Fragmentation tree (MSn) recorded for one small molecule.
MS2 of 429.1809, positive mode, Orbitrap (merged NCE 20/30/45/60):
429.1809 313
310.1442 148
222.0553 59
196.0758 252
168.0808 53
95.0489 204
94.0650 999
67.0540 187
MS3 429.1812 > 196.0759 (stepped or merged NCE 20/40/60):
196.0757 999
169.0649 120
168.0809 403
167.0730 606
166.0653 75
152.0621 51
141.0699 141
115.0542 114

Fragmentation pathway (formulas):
C26H25N2O4+ -(C13H15NO3)-> C13H10NO+
ADDUCT	[M+H]+
FORMULA	C26H24N2O4
SMILES	C(=O)(c1ccc(-c2ccc(NC(=O)Nc3ccccc3)cc2)cc1)C1CCCC1C(=O)O
